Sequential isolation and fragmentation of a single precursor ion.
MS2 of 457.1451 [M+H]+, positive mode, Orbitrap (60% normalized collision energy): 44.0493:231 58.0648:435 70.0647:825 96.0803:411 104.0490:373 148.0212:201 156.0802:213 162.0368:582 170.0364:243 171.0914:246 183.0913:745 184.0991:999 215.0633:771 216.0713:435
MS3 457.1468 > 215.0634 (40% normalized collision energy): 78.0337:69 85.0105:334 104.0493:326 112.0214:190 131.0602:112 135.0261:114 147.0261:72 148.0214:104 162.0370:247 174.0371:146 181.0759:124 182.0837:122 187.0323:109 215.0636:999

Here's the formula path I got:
C23H26ClN4O2S+ -(C11H15ClN2O2)-> C12H11N2S+
{"formula": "C23H25ClN4O2S", "smiles": "COc1ccc(NC(=O)CSC2=NC3(CCN(C)CC3)N=C2c2ccccc2)cc1Cl"}
